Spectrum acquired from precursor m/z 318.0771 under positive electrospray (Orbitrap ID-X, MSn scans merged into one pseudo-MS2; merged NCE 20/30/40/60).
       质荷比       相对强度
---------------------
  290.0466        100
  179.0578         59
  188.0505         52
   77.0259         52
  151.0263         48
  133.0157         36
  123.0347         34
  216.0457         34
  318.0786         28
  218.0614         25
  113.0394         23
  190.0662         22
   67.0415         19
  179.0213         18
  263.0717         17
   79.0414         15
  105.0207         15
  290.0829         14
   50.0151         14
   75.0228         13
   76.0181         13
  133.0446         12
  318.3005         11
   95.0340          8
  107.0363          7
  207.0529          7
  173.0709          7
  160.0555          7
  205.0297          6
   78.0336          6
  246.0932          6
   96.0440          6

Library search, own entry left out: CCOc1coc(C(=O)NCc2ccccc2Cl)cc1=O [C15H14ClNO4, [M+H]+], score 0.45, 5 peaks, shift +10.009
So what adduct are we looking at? [M+H]+
If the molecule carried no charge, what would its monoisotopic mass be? 317.0700
So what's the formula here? C16H12FNO5
Give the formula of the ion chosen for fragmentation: C16H13FNO5+
Give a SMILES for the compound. CCOC(=O)c1cc(-c2ccc(Oc3ccc(F)cc3)o2)on1
